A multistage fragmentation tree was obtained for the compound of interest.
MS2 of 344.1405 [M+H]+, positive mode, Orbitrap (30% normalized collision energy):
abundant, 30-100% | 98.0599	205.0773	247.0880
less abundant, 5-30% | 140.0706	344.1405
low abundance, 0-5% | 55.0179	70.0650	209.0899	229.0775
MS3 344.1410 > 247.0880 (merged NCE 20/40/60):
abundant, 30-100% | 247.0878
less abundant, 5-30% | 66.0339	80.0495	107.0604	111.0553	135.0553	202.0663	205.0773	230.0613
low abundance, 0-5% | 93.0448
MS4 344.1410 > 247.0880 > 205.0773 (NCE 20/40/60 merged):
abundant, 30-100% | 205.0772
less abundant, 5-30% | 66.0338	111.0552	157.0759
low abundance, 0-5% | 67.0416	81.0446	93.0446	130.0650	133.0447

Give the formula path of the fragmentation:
C18H19FN3O3+ -(C5H7NO)-> C13H12FN2O2+ -(C2H2O)-> C11H10FN2O+
1. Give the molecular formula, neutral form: C18H18FN3O3
2. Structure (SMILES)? O=C(CC1CCCC(=O)N1)Nc1ccc(Oc2ccccc2F)nc1
